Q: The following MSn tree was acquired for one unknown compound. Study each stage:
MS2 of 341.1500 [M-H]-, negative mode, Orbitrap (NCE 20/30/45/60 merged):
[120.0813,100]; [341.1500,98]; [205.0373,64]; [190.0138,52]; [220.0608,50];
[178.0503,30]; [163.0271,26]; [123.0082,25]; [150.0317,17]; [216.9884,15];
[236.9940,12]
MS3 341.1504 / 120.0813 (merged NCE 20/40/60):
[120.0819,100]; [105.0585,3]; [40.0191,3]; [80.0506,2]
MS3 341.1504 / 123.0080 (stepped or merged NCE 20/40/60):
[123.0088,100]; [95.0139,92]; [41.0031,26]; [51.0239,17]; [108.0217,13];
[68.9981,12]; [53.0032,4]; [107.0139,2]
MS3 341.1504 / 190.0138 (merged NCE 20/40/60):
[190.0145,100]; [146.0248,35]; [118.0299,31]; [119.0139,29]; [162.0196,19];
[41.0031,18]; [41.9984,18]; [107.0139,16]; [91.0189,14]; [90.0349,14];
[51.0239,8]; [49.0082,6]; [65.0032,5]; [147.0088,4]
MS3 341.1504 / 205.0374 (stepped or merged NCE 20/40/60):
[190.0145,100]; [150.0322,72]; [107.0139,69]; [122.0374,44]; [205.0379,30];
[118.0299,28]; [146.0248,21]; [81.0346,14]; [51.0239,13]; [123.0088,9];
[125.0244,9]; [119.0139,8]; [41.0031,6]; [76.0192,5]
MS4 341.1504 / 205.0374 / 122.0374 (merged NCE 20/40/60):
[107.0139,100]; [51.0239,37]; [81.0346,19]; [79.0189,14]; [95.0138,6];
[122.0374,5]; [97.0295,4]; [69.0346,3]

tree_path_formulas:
C19H21N2O4-, minus C11H11NO4 gives C8H10N-
C19H21N2O4-, minus C9H14N gives C10H7NO4-, minus C3HNO2 gives C7H6O2-
formula: C19H22N2O4
smiles: COc1ccc(C(=O)NCC(=O)Nc2cc(C)cc(C)c2)cc1OC
